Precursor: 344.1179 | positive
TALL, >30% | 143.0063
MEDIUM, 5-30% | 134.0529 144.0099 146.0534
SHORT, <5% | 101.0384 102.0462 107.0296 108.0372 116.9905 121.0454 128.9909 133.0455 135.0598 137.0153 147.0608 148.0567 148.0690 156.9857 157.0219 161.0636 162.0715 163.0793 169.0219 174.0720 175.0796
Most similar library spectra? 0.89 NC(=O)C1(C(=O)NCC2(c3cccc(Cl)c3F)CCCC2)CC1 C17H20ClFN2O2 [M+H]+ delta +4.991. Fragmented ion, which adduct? [M+H]+. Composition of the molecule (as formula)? C15H19ClFN3O3. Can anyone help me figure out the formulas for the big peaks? 156.9857 C7H3ClFO+; 147.0608 C10H8F+; 143.0063 C7H5ClF+; 134.0529 C9H7F+; 133.0455 C9H6F+; 128.9909 C6H3ClF+; 107.0296 C7H4F+. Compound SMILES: CCNC(=O)NC(=O)CNC1CCOC1c1ccc(Cl)c(F)c1. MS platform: Bruker timsTOF Pro 2. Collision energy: 60 eV. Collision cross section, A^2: 182.9.
